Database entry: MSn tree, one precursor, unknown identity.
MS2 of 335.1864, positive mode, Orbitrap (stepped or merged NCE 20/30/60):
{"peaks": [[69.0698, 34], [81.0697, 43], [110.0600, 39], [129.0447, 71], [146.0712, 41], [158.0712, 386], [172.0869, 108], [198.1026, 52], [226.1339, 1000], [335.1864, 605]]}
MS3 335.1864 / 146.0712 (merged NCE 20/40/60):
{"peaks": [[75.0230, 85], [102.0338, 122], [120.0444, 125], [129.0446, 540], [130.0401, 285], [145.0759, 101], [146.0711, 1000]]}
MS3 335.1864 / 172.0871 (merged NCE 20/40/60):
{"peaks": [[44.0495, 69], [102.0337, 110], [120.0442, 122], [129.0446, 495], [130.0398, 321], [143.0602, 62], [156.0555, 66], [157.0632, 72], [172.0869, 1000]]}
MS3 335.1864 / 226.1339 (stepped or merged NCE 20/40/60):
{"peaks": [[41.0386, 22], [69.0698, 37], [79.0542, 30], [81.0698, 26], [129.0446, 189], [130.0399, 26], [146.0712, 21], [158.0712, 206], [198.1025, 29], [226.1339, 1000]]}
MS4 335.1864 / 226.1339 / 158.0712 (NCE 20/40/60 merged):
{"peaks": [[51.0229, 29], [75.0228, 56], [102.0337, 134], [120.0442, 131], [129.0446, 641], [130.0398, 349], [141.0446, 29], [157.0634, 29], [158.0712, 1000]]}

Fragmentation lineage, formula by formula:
C20H23N4O+, minus C12H15NO gives C8H8N3+
C20H23N4O+, minus C10H13NO gives C10H10N3+
C20H23N4O+, minus C6H7NO gives C14H16N3+, minus C5H8 gives C9H8N3+
adduct: [M+H]+
formula: C20H22N4O
smiles: Cc1cccnc1OCC1CCN(c2ncnc3ccccc23)CC1
name: 4-(4-{[(3-methylpyridin-2-yl)oxy]methyl}piperidin-1-yl)quinazoline
